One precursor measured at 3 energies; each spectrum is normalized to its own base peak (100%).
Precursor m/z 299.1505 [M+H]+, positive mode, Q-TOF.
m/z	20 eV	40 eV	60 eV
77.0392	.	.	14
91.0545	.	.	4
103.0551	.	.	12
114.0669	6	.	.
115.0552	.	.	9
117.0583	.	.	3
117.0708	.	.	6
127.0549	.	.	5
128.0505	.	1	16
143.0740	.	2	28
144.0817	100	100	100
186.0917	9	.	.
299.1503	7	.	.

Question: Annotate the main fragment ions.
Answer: 144.0817 C10H10N+; 143.0740 C10H9N+; 128.0505 C9H6N+; 77.0392 C6H5+
Question: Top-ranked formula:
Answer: C16H18N4O2
Question: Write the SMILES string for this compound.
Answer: CC(NC(=O)CCc1cn(C)c2ccccc12)c1ncon1
